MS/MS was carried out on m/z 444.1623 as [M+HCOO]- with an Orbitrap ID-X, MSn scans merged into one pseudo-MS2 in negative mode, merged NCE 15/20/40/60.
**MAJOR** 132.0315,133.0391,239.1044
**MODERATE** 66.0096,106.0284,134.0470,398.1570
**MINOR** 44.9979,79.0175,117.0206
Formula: C18H21N7O4
Fragments: 398.1570 C18H20N7O4-, 134.0470 C5H4N5-, 133.0391 C5H3N5-, 132.0315 C5H2N5-, 117.0206 C5HN4-
Smiles: CNC(=O)C1OC(n2cnc3c(NCc4ccc(N)cc4)ncnc32)C(O)C1O
Name: Ab-meca
